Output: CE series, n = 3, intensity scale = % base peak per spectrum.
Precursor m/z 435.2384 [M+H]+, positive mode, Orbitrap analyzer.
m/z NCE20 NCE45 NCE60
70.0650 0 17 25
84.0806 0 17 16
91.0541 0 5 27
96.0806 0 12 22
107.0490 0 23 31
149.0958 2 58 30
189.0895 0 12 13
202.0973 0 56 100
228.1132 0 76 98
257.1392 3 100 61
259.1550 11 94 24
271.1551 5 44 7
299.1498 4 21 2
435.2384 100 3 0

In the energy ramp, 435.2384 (C25H31N4O3+) starts as the base peak and 202.0973 (C11H12N3O+) ends as it.
1. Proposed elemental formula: C25H30N4O3
2. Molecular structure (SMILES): CC(C)c1ccc(OCC(=O)N2CCC(c3nn(C)c(=O)n3-c3ccccc3)CC2)cc1
